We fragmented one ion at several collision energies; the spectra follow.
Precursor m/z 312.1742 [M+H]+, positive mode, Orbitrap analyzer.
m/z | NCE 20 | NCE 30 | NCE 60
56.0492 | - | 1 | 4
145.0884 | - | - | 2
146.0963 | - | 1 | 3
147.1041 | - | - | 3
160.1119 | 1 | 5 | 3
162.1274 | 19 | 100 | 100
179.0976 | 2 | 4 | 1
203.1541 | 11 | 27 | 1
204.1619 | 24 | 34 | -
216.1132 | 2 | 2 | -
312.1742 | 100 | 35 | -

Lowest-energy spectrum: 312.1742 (C15H26N3O2S+) on top. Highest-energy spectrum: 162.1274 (C11H16N+) on top.
What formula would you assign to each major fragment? 204.1619 C13H20N2+; 203.1541 C13H19N2+; 162.1274 C11H16N+
Candidate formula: C15H25N3O2S
Can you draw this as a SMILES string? Cc1cc(C)c(N2CCN(S(=O)(=O)N(C)C)CC2)c(C)c1
